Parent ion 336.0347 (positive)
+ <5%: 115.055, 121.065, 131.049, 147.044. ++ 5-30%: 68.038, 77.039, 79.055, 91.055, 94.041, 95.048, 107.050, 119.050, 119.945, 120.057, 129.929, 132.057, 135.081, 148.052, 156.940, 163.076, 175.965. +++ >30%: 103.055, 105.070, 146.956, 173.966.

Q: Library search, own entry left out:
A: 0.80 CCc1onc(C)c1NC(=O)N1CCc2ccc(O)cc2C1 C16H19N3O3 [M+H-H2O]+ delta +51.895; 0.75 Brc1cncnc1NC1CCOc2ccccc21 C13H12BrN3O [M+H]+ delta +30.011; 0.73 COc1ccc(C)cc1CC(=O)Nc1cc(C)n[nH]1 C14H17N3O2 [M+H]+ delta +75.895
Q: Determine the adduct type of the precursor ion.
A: [M+H]+
Q: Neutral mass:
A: 335.0269
Q: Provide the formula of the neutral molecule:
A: C14H14BrN3O2
Q: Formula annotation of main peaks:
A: 173.966 C4H5BrN3+, 135.081 C9H11O+, 105.070 C8H9+, 103.055 C8H7+, 95.048 C6H7O+
Q: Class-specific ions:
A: 91.055 = benzyl/tropylium; 77.039 = phenyl
Q: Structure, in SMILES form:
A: c1c(OC)ccc2c1OCCC2Nc1ncncc1Br
Q: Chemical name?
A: 5-bromo-N-(7-methoxy-3,4-dihydro-2H-1-benzopyran-4-yl)pyrimidin-4-amine
Q: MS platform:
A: Bruker timsTOF Pro 2
Q: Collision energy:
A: 60 eV
Q: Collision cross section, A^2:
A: 172.1
